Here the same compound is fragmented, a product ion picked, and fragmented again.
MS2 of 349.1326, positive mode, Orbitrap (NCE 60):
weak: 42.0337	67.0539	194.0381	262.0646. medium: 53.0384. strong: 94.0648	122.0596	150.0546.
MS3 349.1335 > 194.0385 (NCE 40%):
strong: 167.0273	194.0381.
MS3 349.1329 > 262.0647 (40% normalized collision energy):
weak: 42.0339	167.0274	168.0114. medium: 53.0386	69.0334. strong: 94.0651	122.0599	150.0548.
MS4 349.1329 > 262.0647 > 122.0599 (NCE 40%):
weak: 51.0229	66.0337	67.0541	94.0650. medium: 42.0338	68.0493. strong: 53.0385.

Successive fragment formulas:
C16H21N4O3S+ -(C8H13NO2)-> C8H8N3OS+
C16H21N4O3S+ -(C4H9NO)-> C12H12N3O2S+ -(C5H4N2OS)-> C7H8NO+
Adduct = [M+H]+
Formula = C16H20N4O3S
Smiles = Cc1nc(C2CC2)oc1C(=O)Nc1nc(CN2CCOCC2)cs1
